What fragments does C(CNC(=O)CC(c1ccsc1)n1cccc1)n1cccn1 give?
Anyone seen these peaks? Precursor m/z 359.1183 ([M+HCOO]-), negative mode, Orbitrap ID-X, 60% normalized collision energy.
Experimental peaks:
44.998 999
66.034 252
67.030 403
